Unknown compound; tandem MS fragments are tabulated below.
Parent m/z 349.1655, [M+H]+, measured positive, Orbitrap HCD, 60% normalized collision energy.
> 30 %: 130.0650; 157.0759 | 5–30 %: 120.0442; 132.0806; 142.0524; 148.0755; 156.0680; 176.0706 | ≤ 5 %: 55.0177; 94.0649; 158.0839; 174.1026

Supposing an [M+H]+ ion, M works out to 349.1655 - 1.0073 = 348.1582 Da.
With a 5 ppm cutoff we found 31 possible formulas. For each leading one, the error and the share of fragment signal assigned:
C20H20N4O2 -1.2 ppm, 100%
C13H17FN10O +3.3 ppm, 97%
C17H21FN4O3 -4.4 ppm, 100%
Result: C20H20N4O2 (-1.2 ppm, RDBE 13). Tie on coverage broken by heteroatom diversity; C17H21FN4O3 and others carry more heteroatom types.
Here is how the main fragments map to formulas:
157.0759 C10H9N2+, loss of C10H12N2O2
148.0755 C9H10NO+, loss of C11H11N3O
142.0524 C9H6N2+, loss of C11H15N2O2
130.0650 C9H8N+, loss of C11H13N3O2; indolylmethyl (quinolinium)
120.0442 C7H6NO+, loss of C13H15N3O
Likely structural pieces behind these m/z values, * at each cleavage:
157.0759 *N=Cc1c(C)[nH]c2ccccc12
148.0755 *CCC(=O)Nc1ccccc1
142.0524 *N=Cc1c(*)[nH]c2ccccc12
130.0650 *c1c(C)[nH]c2ccccc12
Final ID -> Cc1[nH]c2ccccc2c1C=NNC(=O)CCC(=O)Nc1ccccc1 | C20H20N4O2
